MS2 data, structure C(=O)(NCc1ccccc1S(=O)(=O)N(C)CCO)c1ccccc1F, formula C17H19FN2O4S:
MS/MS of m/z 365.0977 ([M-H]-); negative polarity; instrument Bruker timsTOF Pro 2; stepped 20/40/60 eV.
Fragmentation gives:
64.9708:185 75.0245:175 95.0303:721 120.0120:131 132.0455:113 138.0227:373 205.0527:147 206.0606:252 207.0683:194 208.0752:114 222.0560:72 224.0699:57 228.0825:283 270.0233:87 271.0281:62 292.0450:368 301.1362:162 321.0729:214 345.0915:999 365.0980:223
